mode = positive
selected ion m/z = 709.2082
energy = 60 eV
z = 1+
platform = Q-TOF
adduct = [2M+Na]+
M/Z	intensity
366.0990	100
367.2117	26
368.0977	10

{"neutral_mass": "343.1090", "formula": "C15H21NO6S", "precursor_ion": "C30H42N2NaO12S2+"}
